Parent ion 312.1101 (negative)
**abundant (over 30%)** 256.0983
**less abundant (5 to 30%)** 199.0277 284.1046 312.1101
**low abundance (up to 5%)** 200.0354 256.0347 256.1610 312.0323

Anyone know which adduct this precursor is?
[M-H]-
Chemical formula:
C15H15N5O3
Which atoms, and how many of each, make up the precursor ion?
C15H14N5O3-
Which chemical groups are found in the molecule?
ketone, benzene ring, pyridine
Which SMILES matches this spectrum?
CCCCn1c(=O)c(C(=O)c2nn[nH]n2)c(O)c2ccccc21
Instrument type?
Orbitrap ID-X
Energy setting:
NCE 15
